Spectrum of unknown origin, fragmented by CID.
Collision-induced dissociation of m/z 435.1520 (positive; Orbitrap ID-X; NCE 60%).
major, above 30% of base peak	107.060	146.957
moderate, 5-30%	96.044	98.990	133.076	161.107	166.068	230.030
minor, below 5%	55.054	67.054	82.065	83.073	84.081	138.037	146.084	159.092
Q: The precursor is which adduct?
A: [M+H]+
Q: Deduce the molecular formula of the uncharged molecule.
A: C20H26N4O3S2
Q: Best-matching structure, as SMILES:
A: O=C(NC1CCN(c2ccccn2)CC1)C1CCCCN1S(=O)(=O)c1cccs1
